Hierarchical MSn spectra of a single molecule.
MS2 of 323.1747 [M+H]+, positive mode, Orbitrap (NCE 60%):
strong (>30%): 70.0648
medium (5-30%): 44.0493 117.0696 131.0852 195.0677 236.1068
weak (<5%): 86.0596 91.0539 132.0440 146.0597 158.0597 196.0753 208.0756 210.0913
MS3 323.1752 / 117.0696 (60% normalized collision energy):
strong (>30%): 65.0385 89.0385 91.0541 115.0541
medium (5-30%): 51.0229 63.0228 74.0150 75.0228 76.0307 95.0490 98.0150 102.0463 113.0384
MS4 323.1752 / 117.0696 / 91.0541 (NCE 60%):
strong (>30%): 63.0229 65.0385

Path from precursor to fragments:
C20H23N2O2+, minus C11H14N2O2 gives C9H9+, minus C2H2 gives C7H7+
FORMULA	C20H22N2O2
NP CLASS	Alkaloids > Tryptophan alkaloids > Corynanthe type
SMILES	C=CC12CN(C)C3C4COC(CC41)C1(C(=O)Nc4ccccc41)C32
NAME	Gelsemine
MAIN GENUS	Gelsemium
